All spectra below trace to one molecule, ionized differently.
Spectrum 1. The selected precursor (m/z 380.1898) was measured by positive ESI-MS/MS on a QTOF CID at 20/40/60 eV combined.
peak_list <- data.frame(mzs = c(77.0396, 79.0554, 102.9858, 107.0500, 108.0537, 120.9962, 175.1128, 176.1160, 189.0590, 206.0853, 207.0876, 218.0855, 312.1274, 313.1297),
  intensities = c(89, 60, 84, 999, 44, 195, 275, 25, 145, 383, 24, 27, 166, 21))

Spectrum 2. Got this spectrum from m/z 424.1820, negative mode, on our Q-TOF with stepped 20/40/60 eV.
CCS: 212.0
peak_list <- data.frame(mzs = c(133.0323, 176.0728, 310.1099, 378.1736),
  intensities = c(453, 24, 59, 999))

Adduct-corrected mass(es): 379.1825 from 380.1898 as [M+H]+, 379.1838 from 424.1820 as [M+HCOO]-.
formula	C20H29NO4S
fragments	from the [M+H]+ precursor, 312.1274 C15H22NO4S+; 206.0853 C8H16NO3S+; 175.1128 C12H15O+; 120.9962 C3H5O3S+; 107.0500 C7H7O+
smiles	O=C(CCS(=O)(=O)C1CCCC1)NCc1ccccc1OC1CCCC1
